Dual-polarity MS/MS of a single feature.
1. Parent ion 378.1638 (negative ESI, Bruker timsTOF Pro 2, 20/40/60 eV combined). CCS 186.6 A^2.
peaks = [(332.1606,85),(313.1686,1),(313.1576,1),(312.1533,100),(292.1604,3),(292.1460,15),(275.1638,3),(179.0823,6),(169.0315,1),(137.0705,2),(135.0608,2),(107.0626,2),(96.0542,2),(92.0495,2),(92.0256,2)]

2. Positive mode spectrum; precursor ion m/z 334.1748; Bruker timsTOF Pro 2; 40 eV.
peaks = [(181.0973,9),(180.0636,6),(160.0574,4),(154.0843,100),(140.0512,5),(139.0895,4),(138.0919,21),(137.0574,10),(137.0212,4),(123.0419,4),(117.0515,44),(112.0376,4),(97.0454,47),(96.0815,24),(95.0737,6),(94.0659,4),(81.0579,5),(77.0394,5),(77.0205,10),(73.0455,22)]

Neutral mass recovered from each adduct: 333.1656 from 378.1638 as [M+HCOO]-; 333.1675 from 334.1748 as [M+H]+.
Write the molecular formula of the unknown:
C15H22F3N3O2
List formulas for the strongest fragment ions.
from the [M+HCOO]- precursor, 332.1606 C15H21F3N3O2-; 312.1533 C15H20F2N3O2-; 292.1460 C15H19FN3O2-; 179.0823 C9H11N2O2-
SMILES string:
C(NC(=O)N1CC(C)(CC(F)(F)F)C1)C(C)c1c(C)noc1C
